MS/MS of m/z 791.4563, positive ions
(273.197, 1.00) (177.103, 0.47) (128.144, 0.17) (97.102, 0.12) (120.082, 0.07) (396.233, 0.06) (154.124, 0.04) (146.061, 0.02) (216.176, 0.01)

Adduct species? [2M+H]+
Based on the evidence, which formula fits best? C20H33N3O3S
Which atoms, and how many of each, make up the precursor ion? C40H67N6O6S2+
Which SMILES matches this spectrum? N(C(C)C)S(=O)(=O)Cc1ccc(CNC(=O)N(C)C2CCC(C)CC2)cc1
MS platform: Bruker timsTOF Pro 2
Energy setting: 60 eV
CCS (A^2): 282.3
